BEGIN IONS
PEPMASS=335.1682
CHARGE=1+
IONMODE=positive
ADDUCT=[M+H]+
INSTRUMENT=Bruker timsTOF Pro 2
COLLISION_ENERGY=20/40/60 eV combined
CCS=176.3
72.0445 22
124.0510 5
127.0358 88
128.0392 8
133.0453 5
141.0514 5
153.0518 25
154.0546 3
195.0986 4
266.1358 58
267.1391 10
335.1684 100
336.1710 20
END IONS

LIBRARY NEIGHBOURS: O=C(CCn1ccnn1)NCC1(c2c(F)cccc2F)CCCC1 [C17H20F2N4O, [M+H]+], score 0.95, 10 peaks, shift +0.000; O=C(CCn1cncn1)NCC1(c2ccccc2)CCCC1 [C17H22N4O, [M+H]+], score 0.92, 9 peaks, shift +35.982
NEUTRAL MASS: 334.1605
FORMULA: C17H20F2N4O
SMILES: O=C(CCn1cncn1)NCC1(c2c(F)cccc2F)CCCC1
